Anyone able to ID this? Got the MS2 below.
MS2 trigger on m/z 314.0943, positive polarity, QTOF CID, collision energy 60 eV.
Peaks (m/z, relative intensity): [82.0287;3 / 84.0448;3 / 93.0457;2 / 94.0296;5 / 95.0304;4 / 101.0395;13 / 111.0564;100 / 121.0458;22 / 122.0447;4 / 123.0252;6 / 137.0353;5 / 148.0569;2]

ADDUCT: [M+H]+
FORMULA: C16H12FN3O3
GROUPS: amide; phenol; benzene ring; pyridine; aryl fluoride
SMILES: O=C(Cc1coc(-c2ccc(F)cc2)n1)Nc1cnccc1O
